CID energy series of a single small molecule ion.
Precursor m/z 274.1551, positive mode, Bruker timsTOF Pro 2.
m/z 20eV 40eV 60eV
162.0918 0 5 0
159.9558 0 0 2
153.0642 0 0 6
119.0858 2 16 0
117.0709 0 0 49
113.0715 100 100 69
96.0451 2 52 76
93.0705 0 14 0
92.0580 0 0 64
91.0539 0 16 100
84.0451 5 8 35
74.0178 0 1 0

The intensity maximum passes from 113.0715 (C5H9N2O+) at low energy to 91.0539 (C7H7+) at high energy.
Adduct	[M+H]+
Formula	C15H19N3O2
Smiles	c1ccc(CCNC(=O)NCc2cc(C)on2)c(C)c1
